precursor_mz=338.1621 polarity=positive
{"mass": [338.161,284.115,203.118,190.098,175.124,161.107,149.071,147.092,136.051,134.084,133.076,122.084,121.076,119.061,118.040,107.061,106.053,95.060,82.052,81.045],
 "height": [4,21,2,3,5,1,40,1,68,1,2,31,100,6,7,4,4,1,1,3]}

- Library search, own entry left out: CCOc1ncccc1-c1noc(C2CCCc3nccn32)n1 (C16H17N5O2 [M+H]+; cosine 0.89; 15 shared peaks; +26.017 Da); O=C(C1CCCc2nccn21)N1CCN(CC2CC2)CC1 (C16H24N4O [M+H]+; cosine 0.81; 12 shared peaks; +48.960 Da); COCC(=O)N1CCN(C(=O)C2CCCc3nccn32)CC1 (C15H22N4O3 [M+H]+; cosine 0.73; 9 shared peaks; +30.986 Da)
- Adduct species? [M+H]+
- what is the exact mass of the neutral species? 337.1539
- Candidate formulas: C16H24N3O3P (-2.1 ppm), C17H24ClN3O2 (-2.6 ppm), C18H19N5O2 (+2.8 ppm), C14H27NO6S (-3.2 ppm); 36 CHNOPSFCl formulas within 10 ppm
- Neutral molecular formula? C18H19N5O2
- Annotated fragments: 284.115 C14H14N5O2+; 136.051 C6H6N3O+; 122.084 C7H10N2+; 121.076 C7H9N2+; 119.061 C7H7N2+; 118.040 C6H4N3+; 107.061 C6H7N2+; 106.053 C6H6N2+
- SMILES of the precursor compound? c1cn2c(n1)CCCC2c1nc(-c2ccc(OCC3CC3)nc2)no1
- MS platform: Bruker timsTOF Pro 2
- Energy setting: 40 eV
- Collision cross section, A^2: 194.4
